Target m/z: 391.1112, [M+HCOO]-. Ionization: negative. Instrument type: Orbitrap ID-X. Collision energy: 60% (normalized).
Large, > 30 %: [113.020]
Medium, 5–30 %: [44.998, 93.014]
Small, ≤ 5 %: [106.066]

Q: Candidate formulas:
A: C18H16F2N2O3 (+0.3 ppm), C13H22N4O3S2 (-1.0 ppm), C14H28Cl2O3S (-1.8 ppm), C15H20ClF5O (+2.1 ppm); 45 CHNOPSFCl formulas within 5 ppm
Q: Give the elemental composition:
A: C18H16F2N2O3
Q: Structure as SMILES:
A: Cc1ccc(N2CC(CNC(=O)c3c(F)cccc3F)OC2=O)cc1
